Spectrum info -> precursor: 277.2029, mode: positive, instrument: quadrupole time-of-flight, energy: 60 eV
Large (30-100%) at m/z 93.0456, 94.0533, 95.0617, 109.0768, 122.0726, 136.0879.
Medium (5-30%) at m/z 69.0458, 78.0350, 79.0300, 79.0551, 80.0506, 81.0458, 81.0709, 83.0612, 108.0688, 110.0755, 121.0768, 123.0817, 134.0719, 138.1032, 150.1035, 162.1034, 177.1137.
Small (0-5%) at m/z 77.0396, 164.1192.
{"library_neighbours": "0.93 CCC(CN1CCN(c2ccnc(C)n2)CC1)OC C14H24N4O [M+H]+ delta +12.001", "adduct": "[M+H]+", "neutral_mass": "276.1950", "candidate_formulas": "C12H25FN4O2 (-1.9 ppm), C15H24N4O (+2.2 ppm), C14H28O5 (+7.1 ppm), C8H21FN10 (+7.8 ppm); 8 CHNOPSFCl formulas within 10 ppm", "formula": "C15H24N4O", "fragments": "136.0879 C7H10N3+; 122.0726 C6H8N3+; 109.0768 C6H9N2+; 95.0617 C5H7N2+; 94.0533 C5H6N2+", "groups": "tertiary amine; piperazine; pyrimidine", "smiles": "Cc1nccc(N2CCN(CCC3CCCO3)CC2)n1"}
